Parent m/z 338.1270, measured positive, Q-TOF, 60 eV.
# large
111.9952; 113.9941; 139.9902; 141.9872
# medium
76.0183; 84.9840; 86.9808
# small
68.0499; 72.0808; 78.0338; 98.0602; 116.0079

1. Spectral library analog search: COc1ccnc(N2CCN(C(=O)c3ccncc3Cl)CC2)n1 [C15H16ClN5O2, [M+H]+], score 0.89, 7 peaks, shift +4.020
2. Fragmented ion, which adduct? [M+H]+
3. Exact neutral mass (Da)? 337.1193
4. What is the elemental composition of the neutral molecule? C16H20ClN3O3
5. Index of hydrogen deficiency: 8
6. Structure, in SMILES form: COC1CC(C(=O)N2CCCC2)N(C(=O)c2ccncc2Cl)C1
7. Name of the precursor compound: 3-chloro-4-[(2S,4S)-4-methoxy-2-(pyrrolidine-1-carbonyl)pyrrolidine-1-carbonyl]pyridine
